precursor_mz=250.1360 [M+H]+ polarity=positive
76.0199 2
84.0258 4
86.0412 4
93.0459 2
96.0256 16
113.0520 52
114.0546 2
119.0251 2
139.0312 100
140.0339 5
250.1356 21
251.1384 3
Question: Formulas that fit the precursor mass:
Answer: C11H21FNO2P (-2.7 ppm), C13H16FN3O (+3.9 ppm), C13H19N3S (-5.0 ppm); 9 CHNOPSFCl formulas within 10 ppm
Question: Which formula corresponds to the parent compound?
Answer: C13H16FN3O
Question: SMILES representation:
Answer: O=C(Nc1cncc(F)c1)N1CCC12CCCC2
Question: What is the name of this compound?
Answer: N-(5-fluoropyridin-3-yl)-1-azaspiro[3.4]octane-1-carboxamide
Question: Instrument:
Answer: Bruker timsTOF Pro 2
Question: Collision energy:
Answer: stepped 20/40/60 eV
